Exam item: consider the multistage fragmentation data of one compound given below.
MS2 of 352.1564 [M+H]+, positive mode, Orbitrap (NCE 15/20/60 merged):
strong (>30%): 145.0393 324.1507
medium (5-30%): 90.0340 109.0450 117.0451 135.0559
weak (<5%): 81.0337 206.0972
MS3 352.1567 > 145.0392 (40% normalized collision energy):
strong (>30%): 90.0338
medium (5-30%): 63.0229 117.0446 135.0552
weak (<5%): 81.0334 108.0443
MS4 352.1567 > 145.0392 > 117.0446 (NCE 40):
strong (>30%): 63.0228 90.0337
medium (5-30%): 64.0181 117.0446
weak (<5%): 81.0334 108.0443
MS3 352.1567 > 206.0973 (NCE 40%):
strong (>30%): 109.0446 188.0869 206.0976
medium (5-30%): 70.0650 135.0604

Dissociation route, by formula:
C19H19FN5O+ -(C7H6N4)-> C12H13FNO+
formula	C19H18FN5O
smiles	O=C(c1cccc(-n2cnnn2)c1)N1CCCC1Cc1ccc(F)cc1
